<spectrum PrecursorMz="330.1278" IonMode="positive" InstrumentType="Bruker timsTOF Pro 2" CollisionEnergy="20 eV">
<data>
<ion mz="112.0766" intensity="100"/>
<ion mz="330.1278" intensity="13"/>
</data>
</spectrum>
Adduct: [M+H]+
Formula: C17H19N3O2S
Fragments: 112.0766 C6H10NO+
Groups: lactam, thioether, benzene ring, pyrimidine
Smiles: Cc1c(-c2ccccc2)[nH]c(SCCN2CCCC2=O)nc1=O
